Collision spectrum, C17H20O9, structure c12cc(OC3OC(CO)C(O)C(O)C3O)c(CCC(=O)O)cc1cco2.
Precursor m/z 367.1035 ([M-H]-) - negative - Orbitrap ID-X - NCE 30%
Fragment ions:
161.061	31	C10H9O2-
187.040	6	C11H7O3-
205.050	100	C11H9O4-
